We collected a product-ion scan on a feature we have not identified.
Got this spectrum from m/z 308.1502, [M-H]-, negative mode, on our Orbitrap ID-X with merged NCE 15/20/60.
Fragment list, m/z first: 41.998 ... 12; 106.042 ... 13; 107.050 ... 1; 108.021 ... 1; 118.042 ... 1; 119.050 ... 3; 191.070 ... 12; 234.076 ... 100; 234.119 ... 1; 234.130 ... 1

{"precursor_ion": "C16H22NO5-", "diagnostic_ions": "41.998 = cyanate", "formula": "C16H23NO5", "rdbe": "6", "groups": "carboxylic acid; carbamate; benzene ring", "smiles": "CCOc1ccc(CC(NC(=O)OC(C)(C)C)C(=O)O)cc1"}
